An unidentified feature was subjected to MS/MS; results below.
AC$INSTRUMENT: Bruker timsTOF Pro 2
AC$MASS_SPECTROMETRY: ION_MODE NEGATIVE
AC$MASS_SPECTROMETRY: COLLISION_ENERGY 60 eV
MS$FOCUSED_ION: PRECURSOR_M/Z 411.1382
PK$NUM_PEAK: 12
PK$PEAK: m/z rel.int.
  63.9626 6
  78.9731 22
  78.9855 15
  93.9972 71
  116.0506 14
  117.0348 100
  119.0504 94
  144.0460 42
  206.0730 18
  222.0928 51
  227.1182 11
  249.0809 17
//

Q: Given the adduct [M-H]-, what is the neutral mass? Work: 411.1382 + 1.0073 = 412.1455 Da.
A 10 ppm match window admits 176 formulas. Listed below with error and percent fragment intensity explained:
C12H22F2N8O4S +0.5 ppm, 100%
C22H24N2O4S -0.5 ppm, 100%
C13H26FN6O4PS -0.8 ppm, 100%
C11H20F3N10O2P -1.4 ppm, 99%
C16H25N6O3PS +2.0 ppm, 100%
Coverage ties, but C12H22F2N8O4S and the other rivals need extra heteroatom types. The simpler C22H24N2O4S is right (-0.5 ppm; RDBE 12).
Sub-formulas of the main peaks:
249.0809 C16H11NO2-, loss of C6H12NO2S
222.0928 C15H12NO-, loss of C7H11NO3S
206.0730 C7H14N2O3S-, loss of C15H9O
144.0460 C9H6NO-, loss of C13H17NO3S
119.0504 C8H7O-, loss of C14H16N2O3S
117.0348 C8H5O-, loss of C14H18N2O3S
93.9972 CH4NO2S-, loss of C21H19NO2
78.9855 CH3O2S-, loss of C21H20N2O2
78.9731 HNO2S-, loss of C22H22NO2
For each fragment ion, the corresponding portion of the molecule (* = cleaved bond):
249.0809 *C(=O)NC(c1ccccc1)c1cc2ccccc2o1
222.0928 *NC(c1ccccc1)c1cc2ccccc2o1
206.0730 *NC(=O)C1CCN(S(C)(=O)=O)CC1
144.0460 *NC(*)c1cc2ccccc2o1
So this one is N-[(1-benzofuran-2-yl)(phenyl)methyl]-1-methanesulfonylpiperidine-4-carboxamide, C22H24N2O4S, with SMILES CS(=O)(=O)N1CCC(C(=O)NC(c2ccccc2)c2cc3ccccc3o2)CC1.
